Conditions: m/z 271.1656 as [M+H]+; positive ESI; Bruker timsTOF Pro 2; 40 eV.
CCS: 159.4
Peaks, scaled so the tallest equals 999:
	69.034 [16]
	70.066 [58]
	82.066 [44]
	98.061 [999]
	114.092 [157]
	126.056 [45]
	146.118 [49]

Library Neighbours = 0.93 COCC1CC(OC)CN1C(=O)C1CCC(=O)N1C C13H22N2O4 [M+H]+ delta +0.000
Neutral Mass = 270.1580
Candidate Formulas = C13H22N2O4 (+1.4 ppm), C16H21F3 (-4.5 ppm), C14H23FN2S (+6.4 ppm), C11H19FN6O (-7.8 ppm), C12H25F2O2P (+8.5 ppm); 12 CHNOPSFCl formulas within 10 ppm
Formula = C13H22N2O4
Smiles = COCC1CC(OC)CN1C(=O)CN1CCCC1=O
